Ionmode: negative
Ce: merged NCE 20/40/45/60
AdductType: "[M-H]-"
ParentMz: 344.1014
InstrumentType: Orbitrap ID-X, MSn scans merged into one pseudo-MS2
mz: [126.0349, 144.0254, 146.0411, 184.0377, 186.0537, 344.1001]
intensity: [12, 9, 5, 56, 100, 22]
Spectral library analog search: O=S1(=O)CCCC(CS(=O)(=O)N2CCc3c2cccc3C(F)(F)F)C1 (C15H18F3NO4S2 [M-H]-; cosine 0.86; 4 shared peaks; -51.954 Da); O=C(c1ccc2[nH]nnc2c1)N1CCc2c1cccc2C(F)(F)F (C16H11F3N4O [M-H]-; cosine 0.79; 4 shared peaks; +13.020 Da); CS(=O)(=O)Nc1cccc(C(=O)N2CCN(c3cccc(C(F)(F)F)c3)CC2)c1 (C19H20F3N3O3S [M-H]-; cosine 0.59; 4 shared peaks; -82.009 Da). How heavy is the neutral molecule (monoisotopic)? 345.1089. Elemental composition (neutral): C18H14F3N3O. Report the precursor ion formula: C18H13F3N3O-. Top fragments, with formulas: 186.0537 C9H7F3N-; 184.0377 C9H5F3N-; 146.0411 C9H5FN-; 144.0254 C9H3FN-; 126.0349 C9H4N-. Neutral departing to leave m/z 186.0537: C9H6N2O. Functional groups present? amide, benzene ring, pyridine, trifluoromethyl. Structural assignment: O=C(Cc1c[nH]c2ncccc12)N1CCc2c1cccc2C(F)(F)F.
